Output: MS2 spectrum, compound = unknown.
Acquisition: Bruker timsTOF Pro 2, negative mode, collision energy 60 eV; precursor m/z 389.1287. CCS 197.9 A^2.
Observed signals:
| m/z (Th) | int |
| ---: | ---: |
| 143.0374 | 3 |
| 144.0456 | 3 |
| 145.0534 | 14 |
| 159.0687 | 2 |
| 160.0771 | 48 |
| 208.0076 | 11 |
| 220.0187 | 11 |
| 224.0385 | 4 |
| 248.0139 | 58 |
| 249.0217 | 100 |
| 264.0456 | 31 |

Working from [M-H]-: M = 389.1287 + 1.0073 = 390.1360 Da.
Within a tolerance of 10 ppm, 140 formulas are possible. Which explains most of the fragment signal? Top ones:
C18H22N4O4S -0.5 ppm, 100%
C13H23ClN8O2S +1.7 ppm, 100%
C11H22N10O2S2 -2.3 ppm, 100%
Same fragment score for C18H22N4O4S and C11H22N10O2S2; reported formula C18H22N4O4S (error -0.5 ppm, RDBE 10).
Fragment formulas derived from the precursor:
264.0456 C11H10N3O3S-, loss of C7H11NO
248.0139 C10H6N3O3S-, loss of C8H15NO
224.0385 C10H10NO3S-, loss of C8H11N3O
220.0187 C9H6N3O2S-, loss of C9H15NO2
208.0076 C9H6NO3S-, loss of C9H15N3O
160.0771 C10H10NO-, loss of C8H11N3O3S
Portions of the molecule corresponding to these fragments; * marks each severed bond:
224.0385 *S(=O)(=O)c1ccc2c(c1)C(C)(C)C(=O)N2
160.0771 *c1ccc2c(c1)C(C)(C)C(=O)N2
Pretty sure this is CC1(C)C(=O)Nc2ccc(S(=O)(=O)Nc3nnc(CC4CCCC4)o3)cc21 - formula checks out as C18H22N4O4S.
